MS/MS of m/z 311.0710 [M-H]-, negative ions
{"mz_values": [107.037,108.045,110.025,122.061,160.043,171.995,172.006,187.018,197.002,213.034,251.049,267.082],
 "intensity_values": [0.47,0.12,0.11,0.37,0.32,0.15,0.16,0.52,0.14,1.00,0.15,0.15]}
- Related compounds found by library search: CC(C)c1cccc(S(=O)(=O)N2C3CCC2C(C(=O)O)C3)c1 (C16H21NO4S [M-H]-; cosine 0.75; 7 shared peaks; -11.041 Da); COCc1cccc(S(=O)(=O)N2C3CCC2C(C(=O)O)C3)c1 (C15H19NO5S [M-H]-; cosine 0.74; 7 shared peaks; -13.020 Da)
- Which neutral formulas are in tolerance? C13H16N2O5S (+0.9 ppm), C9H15F2N4O4P (-5.2 ppm), C14H17FN2OS2 (+5.3 ppm), C11H13ClF4N4 (+5.7 ppm); 69 CHNOPSFCl formulas within 10 ppm
- Formula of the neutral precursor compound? C13H16N2O5S
- Note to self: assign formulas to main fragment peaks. 213.034 C8H9N2O3S-; 187.018 C6H7N2O3S-; 107.037 C6H5NO-
- Double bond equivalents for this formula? 7
- Detected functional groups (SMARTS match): carboxylic acid; methoxy; sulfonamide; pyridine; pyrrolidine
- Give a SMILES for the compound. COc1cncc(S(=O)(=O)N2C3CCC2C(C(=O)O)C3)c1
- Instrument: Bruker timsTOF Pro 2
- Collision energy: 40 eV
- Collision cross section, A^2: 163.6
